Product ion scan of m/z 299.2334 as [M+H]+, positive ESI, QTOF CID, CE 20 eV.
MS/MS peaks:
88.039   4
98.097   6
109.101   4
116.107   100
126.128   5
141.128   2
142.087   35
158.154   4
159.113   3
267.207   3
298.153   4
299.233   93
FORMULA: C16H30N2O3
SMILES: CCC1(CC)C(NC(=O)N2CCCC(CO)C2)CC1OC
